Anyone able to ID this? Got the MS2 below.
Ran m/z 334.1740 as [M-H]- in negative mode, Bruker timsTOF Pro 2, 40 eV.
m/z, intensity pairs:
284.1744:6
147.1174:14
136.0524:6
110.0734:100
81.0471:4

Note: [M-H]- assumed; M = 334.1740 + 1.0073 = 335.1813 Da.
28 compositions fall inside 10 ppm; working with C18H23F2N3O (+1.1 ppm; RDBE 8).
Key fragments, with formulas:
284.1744 C17H22N3O-, loss of CF2
147.1174 C11H15-, loss of C7H7F2N3O
136.0524 C6H6N3O-, loss of C12H16F2
Fragment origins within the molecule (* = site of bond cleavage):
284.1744 *n1ccnc1CCNC(=O)C(c1ccccc1)C(C)CC
147.1174 *C(c1ccccc1)C(C)CC
136.0524 *C(=O)NCCc1nccn1*
Our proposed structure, n1ccn(C(F)F)c1CCNC(=O)C(c1ccccc1)C(C)CC, matches the formula C18H23F2N3O.
